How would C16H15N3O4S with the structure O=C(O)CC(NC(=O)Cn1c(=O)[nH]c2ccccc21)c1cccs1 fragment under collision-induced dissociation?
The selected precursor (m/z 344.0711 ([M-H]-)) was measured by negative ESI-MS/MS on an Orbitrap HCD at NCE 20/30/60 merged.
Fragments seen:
Large (> 30 %): 145.0402 [C8H5N2O-], 173.0350 [C9H5N2O2-], 190.0616 [C9H8N3O2-], 344.0707 [C16H14N3O4S-]
Medium (5–30 %): 41.9981 [CNO-], 109.0113 [C6H5S-], 117.0454 [C7H5N2-], 132.0324 [C7H4N2O-], 147.0558 [C8H7N2O-], 170.0276 [C7H8NO2S-]
Small (≤ 5 %): 133.0402 [C7H5N2O-], 153.0010 [C7H5O2S-], 300.0809 [C15H14N3O2S-]
